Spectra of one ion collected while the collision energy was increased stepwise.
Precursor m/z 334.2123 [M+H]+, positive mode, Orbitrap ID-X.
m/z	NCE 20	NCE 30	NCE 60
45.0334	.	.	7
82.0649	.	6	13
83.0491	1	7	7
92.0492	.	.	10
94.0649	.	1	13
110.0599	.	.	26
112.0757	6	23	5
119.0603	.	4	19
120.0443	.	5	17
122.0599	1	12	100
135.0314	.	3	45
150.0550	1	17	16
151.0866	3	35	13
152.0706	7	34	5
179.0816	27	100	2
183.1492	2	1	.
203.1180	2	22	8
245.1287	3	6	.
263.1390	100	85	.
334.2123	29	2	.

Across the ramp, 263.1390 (C14H19N2O3+) is the base peak at the low end and 122.0599 (C7H8NO+) at the high end.
Q: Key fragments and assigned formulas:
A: 263.1390 C14H19N2O3+, 203.1180 C12H15N2O+, 179.0816 C9H11N2O2+, 152.0706 C8H10NO2+, 151.0866 C8H11N2O+, 150.0550 C8H8NO2+, 135.0314 C7H5NO2+, 122.0599 C7H8NO+
Q: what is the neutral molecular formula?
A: C18H27N3O3
Q: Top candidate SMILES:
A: COC(=O)C(c1cccnc1)N1CCC(CO)(NCC2CC2)CC1
